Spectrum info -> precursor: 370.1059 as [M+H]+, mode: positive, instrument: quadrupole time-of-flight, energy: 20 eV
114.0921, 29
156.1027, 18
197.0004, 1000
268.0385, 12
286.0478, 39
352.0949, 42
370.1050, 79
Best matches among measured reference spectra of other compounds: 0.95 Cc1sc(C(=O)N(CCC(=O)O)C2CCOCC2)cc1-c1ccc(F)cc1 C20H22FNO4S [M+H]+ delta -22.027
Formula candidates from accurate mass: C10H20ClN7O4S (+0.1 ppm), C17H20ClNO6 (+1.9 ppm), C21H14F3NO2 (+2.6 ppm), C13H19ClF3N5S (-4.2 ppm); 123 CHNOPSFCl formulas within 10 ppm
Formula: C17H20ClNO6
Annotation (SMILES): O=C(O)CCN(C(=O)c1cc(Cl)c2c(c1)OCCO2)C1CCOCC1
